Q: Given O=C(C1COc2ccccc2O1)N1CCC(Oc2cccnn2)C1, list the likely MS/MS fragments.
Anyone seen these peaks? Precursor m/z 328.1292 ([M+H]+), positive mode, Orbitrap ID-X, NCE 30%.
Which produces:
70.065 [1000](C4H8N+)  135.044 [213](C8H7O2+)  232.097 [172](C13H14NO3+)  97.039 [93](C4H5N2O+)  124.075 [79](C7H10NO+)  149.071 [58](C8H9N2O+)  204.102 [53](C12H14NO2+)  121.076 [22](C7H9N2+)
